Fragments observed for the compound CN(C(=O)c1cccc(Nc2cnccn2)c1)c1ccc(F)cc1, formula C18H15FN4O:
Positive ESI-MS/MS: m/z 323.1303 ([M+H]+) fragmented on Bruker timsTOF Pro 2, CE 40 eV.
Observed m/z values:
ion 92.049: 2 [C6H6N+]
ion 116.050: 2 [C8H6N+]
ion 124.056: 33 [C7H7FN+]
ion 143.061: 15
ion 152.051: 8 [C8H7FNO+]
ion 169.064: 3
ion 170.072: 100
ion 198.067: 38 [C11H8N3O+]
